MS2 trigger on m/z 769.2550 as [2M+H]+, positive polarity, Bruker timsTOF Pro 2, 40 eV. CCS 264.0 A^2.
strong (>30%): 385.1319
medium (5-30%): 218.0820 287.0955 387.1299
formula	C21H21ClN2O3
fragments	385.1319 C21H22ClN2O3+; 287.0955 C16H16ClN2O+; 218.0820 C12H12NO3+
smiles	O=C(Nc1cccc(C(=O)N2CCc3cc(Cl)ccc3C2)c1)C1CCCO1
